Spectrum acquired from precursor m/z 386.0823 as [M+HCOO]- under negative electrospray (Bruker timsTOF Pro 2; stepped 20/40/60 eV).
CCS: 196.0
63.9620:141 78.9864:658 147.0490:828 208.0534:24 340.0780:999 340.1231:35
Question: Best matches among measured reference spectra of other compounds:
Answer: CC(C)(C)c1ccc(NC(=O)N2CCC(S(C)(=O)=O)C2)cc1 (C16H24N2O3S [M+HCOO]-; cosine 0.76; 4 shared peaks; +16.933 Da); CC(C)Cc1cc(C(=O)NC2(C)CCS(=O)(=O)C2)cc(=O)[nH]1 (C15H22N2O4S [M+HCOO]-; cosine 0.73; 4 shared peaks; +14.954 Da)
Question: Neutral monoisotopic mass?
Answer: 341.0852
Question: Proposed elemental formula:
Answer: C16H20ClNO3S
Question: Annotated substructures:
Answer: amide; sulfone; benzene ring; aryl chloride
Question: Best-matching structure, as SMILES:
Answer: O=C(CS(=O)(=O)C1CCCC1)NC1CCc2cc(Cl)ccc21
